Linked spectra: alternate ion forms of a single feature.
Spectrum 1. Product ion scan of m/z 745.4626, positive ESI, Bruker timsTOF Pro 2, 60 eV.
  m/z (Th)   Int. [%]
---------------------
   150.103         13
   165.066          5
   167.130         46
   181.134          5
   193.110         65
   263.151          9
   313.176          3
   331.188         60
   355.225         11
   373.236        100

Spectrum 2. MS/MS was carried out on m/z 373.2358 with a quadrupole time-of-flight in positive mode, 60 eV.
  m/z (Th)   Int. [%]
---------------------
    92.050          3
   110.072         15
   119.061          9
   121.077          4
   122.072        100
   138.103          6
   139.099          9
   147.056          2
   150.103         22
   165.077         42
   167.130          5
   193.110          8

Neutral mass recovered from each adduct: 372.2277 from 745.4626 as [2M+H]+; 372.2285 from 373.2358 as [M+H]+.
Formula: C19H28N6O2
Fragments: from the [M+H]+ precursor, 165.077 C7H9N4O+, 150.103 C8H12N3+, 122.072 C6H8N3+, 119.061 C7H7N2+, 110.072 C5H8N3+
Smiles: CC(C)n1nccc1C1OCCC1C(=O)NCc1nnc(C2CCC2)n1C
